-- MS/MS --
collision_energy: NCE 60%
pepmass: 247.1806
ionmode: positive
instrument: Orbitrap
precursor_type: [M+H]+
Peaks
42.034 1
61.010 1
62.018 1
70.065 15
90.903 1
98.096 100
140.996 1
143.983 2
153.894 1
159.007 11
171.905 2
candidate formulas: C15H22N2O (+0.4 ppm), C12H23FN2O2 (-4.2 ppm)
formula: C15H22N2O
smiles: Cc1cccc(C)c1NC(=O)C1CCCCN1C
name: mepivacaine
